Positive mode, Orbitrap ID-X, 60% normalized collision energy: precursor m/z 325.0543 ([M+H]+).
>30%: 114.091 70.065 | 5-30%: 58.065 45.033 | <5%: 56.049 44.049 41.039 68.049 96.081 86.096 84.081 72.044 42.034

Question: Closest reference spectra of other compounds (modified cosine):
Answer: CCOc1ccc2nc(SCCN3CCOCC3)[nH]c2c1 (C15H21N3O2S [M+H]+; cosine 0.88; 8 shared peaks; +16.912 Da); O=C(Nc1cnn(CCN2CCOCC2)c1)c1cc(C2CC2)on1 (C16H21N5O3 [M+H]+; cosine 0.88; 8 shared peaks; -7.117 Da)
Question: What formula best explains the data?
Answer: C14H17BrN2O2
Question: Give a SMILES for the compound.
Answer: OCCN(CCc1nc2cc(Br)ccc2o1)C1CC1
